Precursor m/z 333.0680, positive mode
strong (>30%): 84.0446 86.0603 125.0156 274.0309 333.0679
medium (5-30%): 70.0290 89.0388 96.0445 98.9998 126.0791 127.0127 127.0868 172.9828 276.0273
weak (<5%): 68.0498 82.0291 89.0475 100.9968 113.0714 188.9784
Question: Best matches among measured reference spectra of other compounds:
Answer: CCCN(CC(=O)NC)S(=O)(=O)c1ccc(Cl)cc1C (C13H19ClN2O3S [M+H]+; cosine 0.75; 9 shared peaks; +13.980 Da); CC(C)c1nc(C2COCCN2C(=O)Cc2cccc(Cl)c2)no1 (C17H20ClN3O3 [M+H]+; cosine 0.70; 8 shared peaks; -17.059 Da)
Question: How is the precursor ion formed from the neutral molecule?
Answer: [M+H]+
Question: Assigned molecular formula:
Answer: C13H17ClN2O4S
Question: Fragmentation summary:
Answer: 274.0309 C11H13ClNO3S+; 125.0156 C7H6Cl+; 84.0446 C4H6NO+
Question: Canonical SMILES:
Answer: CNC(=O)C1CN(S(=O)(=O)c2cccc(Cl)c2C)CCO1
Question: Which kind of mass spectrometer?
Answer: Bruker timsTOF Pro 2
Question: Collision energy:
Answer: 20/40/60 eV combined
Question: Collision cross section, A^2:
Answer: 168.4
